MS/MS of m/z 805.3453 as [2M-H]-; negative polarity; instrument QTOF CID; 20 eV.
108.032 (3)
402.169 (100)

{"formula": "C21H21N7O2", "precursor_ion": "C42H41N14O4-", "fragments": "402.169 C21H20N7O2-; 108.032 C3H2N5-", "smiles": "CC(Nc1ccc(NC(=O)CCc2nc(-c3nnc[nH]3)no2)cc1)c1ccccc1"}
